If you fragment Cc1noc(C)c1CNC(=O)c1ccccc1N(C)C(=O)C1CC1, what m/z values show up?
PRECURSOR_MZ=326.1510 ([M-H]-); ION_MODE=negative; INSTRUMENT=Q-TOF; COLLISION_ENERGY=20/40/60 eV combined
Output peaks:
(84.045 | 7);
(85.030 | 4);
(106.067 | 2);
(131.062 | 9);
(143.060 | 3);
(145.064 | 8);
(158.063 | 5);
(174.092 | 3);
(189.056 | 5);
(217.098 | 100);
(326.149 | 34)
CCS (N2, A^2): 186.5
